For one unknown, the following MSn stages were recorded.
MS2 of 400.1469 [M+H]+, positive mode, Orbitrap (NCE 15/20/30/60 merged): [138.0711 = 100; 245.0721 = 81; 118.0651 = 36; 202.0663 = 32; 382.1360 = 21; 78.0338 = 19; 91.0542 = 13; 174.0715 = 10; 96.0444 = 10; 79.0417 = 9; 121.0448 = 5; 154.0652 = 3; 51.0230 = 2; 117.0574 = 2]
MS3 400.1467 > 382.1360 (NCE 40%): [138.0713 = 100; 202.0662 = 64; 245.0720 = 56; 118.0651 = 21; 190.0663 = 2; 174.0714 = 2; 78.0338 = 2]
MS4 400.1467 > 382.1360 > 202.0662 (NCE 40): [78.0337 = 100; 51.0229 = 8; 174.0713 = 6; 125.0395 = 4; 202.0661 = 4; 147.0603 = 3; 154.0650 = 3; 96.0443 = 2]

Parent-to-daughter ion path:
C21H20F2N3O3+ -(H2O)-> C21H18F2N3O2+ -(C9H9FN2O)-> C12H9FNO+
FORMULA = C21H19F2N3O3
SMILES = O=C(NCc1ccc(Oc2cccnc2)c(F)c1)NCC(O)c1ccc(F)cc1
